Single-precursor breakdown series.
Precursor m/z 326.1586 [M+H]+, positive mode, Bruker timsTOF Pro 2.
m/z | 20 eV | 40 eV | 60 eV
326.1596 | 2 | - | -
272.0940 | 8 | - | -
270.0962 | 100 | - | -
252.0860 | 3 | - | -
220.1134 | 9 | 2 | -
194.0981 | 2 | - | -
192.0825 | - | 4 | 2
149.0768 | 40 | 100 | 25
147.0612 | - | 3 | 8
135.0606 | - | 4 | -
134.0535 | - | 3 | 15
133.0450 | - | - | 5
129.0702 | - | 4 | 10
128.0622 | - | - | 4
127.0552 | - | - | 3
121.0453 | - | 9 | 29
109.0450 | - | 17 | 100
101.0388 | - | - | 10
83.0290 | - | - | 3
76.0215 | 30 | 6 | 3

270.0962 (C13H17FNO2S+) dominates at low energy and 109.0450 (C7H6F+) at high energy.
- Peak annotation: 270.0962 C13H17FNO2S+; 149.0768 C10H10F+; 134.0535 C9H7F+; 121.0453 C8H6F+; 109.0450 C7H6F+; 76.0215 C2H6NS+
- Molecular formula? C17H24FNO2S
- Propose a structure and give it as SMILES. CC(C)(C)S(=O)CCNC(=O)C1(c2cccc(F)c2)CCC1
